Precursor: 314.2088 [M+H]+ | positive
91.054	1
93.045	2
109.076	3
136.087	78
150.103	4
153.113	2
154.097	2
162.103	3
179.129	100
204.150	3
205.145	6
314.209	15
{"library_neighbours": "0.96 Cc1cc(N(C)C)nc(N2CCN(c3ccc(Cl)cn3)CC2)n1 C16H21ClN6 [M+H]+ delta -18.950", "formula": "C16H23N7", "groups": "piperazine, pyrimidine", "smiles": "Cc1cc(N(C)C)nc(N2CCN(c3nccnc3C)CC2)n1", "instrument": "Orbitrap ID-X", "collision_energy": "45% (normalized)"}
